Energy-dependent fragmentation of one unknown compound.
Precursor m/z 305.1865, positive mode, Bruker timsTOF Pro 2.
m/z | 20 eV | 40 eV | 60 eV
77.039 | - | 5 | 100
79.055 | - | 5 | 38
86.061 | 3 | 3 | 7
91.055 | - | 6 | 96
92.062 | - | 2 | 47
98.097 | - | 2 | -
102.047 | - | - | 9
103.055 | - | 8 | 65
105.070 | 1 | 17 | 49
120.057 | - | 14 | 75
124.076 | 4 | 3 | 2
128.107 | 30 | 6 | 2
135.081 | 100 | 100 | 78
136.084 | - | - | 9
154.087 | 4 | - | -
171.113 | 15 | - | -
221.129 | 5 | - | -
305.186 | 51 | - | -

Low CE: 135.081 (C9H11O+) most intense. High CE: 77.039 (C6H5+) most intense.
{"adduct": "[M+H]+", "fragments": "171.113 C8H15N2O2+, 135.081 C9H11O+, 128.107 C7H14NO+, 120.057 C8H8O+, 105.070 C8H9+, 103.055 C8H7+, 92.062 C7H8+, 91.055 C7H7+", "formula": "C17H24N2O3", "smiles": "COc1cc(CNC(=O)N2CCOCC2C2CC2)ccc1C", "name": "3-cyclopropyl-N-[(3-methoxy-4-methylphenyl)methyl]morpholine-4-carboxamide"}
